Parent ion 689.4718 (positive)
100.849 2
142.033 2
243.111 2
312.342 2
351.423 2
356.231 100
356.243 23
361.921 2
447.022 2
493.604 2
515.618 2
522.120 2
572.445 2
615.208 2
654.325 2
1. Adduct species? [2M+Na]+
2. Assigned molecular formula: C19H31N3O2
3. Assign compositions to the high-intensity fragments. 356.231 C19H31N3NaO2+
4. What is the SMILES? c1cc(CN(C)C(=O)NC2CC(C)(C)NC(C)(C)C2)ccc1OC
5. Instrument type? Bruker timsTOF Pro 2
6. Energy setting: 60 eV
7. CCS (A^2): 261.2
